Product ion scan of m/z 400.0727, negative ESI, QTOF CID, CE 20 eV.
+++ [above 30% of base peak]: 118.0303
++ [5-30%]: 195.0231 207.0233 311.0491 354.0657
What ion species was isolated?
[M+HCOO]-
neutral_monoisotopic_mass:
355.0739
PRECURSOR_FORMULA:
C17H14N5O5S-
Peak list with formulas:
354.0657 C16H12N5O3S-; 118.0303 C7H4NO-
Which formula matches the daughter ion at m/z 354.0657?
C16H12N5O3S-
Loss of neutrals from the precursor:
CH2O2 (formic acid from the adduct) to 354.0657
Formula:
C16H13N5O3S
RDBE:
13
Predicted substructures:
nitrile, benzene ring
Inferred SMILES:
CS(=O)(=O)c1ccc(-n2nnnc2COc2cccc(C#N)c2)cc1
